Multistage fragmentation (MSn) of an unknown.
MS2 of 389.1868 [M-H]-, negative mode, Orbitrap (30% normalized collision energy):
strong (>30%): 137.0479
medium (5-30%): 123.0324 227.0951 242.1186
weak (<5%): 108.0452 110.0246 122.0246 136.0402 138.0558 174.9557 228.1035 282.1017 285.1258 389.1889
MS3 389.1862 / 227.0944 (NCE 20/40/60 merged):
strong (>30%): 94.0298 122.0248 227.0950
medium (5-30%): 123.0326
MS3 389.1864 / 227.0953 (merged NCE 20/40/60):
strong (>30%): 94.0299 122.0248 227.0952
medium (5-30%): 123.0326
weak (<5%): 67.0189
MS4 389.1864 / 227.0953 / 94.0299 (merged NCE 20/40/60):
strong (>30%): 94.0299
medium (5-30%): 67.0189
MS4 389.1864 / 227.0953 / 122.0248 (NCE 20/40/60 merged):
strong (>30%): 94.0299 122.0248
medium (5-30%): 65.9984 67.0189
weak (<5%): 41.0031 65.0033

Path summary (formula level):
C24H25N2O3-, minus C10H12NO gives C14H13NO2-, minus C9H9O gives C5H4NO-
C24H25N2O3-, minus C10H12NO gives C14H13NO2-, minus C8H9 gives C6H4NO2-
{"formula": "C24H26N2O3", "smiles": "Cc1ccc(COc2cn(CC(=O)NCCc3ccccc3)c(C)cc2=O)cc1"}
